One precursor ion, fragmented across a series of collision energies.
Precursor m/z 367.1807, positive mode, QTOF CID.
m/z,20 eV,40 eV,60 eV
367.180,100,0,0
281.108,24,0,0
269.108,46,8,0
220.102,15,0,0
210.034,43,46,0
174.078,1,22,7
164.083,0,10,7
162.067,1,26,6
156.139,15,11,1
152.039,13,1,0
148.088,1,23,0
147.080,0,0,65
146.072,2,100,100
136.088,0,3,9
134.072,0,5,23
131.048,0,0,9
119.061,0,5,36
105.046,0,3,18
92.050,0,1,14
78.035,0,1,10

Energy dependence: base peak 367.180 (C17H27N4O3S+) at low CE -> 146.072 (C8H8N3+) at high CE.
adduct	[M+H]+
fragments	281.108 C12H17N4O2S+, 269.108 C11H17N4O2S+, 220.102 C9H18NO3S+, 156.139 C9H18NO+, 148.088 C8H10N3+, 146.072 C8H8N3+, 134.072 C7H8N3+, 92.050 C6H6N+
formula	C17H26N4O3S
smiles	C(C1CCCCO1)N(CCC)S(=O)(=O)c1cnc2c(c1)c(C)nn2C
